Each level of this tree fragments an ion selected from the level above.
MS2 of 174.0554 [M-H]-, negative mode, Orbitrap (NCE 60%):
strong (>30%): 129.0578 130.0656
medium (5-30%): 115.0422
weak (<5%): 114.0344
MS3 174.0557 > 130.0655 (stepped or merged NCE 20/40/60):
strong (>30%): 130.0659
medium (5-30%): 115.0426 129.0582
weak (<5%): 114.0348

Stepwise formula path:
C10H8NO2- -(CO2)-> C9H8N-
Give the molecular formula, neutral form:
C10H9NO2
Structure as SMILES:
Cc1cccc2[nH]c(C(=O)O)cc12
